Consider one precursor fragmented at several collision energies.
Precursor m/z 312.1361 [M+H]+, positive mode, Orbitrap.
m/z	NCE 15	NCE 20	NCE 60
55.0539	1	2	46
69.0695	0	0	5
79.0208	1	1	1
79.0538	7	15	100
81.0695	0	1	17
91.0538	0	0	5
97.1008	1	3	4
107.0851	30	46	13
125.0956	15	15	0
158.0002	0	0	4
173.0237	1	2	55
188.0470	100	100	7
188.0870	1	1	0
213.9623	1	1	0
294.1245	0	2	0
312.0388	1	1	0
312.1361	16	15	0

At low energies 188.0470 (C8H11ClNO2+) dominates the spectrum; 79.0538 (C6H7+) does so at high energies.
Major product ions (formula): 188.0470 C8H11ClNO2+, 173.0237 C10H5O3+, 125.0956 C8H13O+, 107.0851 C8H11+, 81.0695 C6H9+, 79.0538 C6H7+, 55.0539 C4H7+
Formula: C16H22ClNO3
SMILES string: COc1cc(NC(=O)CCC2CCCC2)c(OC)cc1Cl
